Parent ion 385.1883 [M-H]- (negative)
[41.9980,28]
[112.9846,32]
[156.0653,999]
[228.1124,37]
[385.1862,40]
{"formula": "C20H26N4O4", "rdbe": "10", "smiles": "CCC(C)C(NC(=O)N1CCN(C(=O)c2cc3ccccc3[nH]2)CC1)C(=O)O", "instrument": "Orbitrap ID-X", "collision_energy": "20% (normalized)"}
